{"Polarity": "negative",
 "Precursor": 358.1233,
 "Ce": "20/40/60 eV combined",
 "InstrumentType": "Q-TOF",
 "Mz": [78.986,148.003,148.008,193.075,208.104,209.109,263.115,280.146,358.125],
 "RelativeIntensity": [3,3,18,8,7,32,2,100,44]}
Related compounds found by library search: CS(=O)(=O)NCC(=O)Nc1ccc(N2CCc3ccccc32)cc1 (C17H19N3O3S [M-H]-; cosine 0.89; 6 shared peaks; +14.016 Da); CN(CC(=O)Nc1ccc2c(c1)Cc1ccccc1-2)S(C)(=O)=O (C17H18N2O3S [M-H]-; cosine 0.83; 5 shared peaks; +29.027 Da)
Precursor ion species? [M-H]-
Formula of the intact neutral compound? C18H21N3O3S
Which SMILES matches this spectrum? CC(NS(C)(=O)=O)C(=O)Nc1ccc(N2CCc3ccccc32)cc1
